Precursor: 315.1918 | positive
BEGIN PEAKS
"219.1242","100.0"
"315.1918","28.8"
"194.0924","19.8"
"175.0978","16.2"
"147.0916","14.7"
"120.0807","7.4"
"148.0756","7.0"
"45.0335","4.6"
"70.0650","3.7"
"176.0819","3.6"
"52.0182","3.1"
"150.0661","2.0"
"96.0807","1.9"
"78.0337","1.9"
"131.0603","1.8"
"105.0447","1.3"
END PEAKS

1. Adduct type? [M+H]+
2. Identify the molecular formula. C16H22N6O
3. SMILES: Cc1cc(C)n(CCNC(=O)c2ccc(N3CCCC3)nn2)n1
4. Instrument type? Orbitrap ID-X, MSn scans merged into one pseudo-MS2
5. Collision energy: NCE 20/30/40/60 merged
